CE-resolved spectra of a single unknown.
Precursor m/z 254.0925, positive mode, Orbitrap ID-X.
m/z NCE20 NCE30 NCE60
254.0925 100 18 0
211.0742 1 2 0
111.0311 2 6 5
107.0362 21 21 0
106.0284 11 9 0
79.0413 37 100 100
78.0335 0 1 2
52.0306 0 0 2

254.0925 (C14H12N3O2+) rules the low-energy spectrum, and 79.0413 (C5H5N+) rules the high-energy one.
adduct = [M+H]+
fragments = 79.0413 C5H5N+
formula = C14H11N3O2
smiles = COc1ccccc1-c1noc(-c2ccncc2)n1
